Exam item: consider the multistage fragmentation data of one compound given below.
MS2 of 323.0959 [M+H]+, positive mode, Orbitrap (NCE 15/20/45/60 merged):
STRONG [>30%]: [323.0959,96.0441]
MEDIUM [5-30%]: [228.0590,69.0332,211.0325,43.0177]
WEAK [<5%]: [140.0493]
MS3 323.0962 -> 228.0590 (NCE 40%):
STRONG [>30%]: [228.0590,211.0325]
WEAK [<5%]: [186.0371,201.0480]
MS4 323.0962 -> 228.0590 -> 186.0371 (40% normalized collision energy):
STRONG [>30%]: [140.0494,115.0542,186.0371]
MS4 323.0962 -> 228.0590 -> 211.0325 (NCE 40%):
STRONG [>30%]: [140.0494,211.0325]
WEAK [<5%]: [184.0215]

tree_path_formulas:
C17H15N4OS+ -(C5H5NO)-> C12H10N3S+ -(CH2N2)-> C11H8NS+
C17H15N4OS+ -(C5H5NO)-> C12H10N3S+ -(H3N)-> C12H7N2S+
Q: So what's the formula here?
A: C17H14N4OS
Q: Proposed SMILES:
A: Cc1ocnc1CNc1ncnc2sc(-c3ccccc3)cc12
